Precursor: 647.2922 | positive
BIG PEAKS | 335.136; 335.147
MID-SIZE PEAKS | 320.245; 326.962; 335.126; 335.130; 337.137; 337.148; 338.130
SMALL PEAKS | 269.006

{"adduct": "[2M+Na]+", "formula": "C15H24N2O3S", "rdbe": "5", "instrument": "Bruker timsTOF Pro 2", "collision_energy": "stepped 20/40/60 eV", "ccs": "254.2"}
